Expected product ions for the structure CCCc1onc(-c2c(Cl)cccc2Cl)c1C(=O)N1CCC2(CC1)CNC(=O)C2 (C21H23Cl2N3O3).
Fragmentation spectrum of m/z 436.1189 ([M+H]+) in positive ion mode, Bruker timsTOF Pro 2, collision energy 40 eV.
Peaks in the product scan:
|Mass|Height|assignment|
|-----|-----|-----|
|71.050|0.07|C4H7O+|
|155.118|0.11|C8H15N2O+|
|183.972|0.02|C8H4Cl2N+|
|211.967|1.00|C9H4Cl2NO+|
|282.009|0.03|C13H10Cl2NO2+|
|436.119|0.11|C21H24Cl2N3O3+|
Ion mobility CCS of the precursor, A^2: 198.2
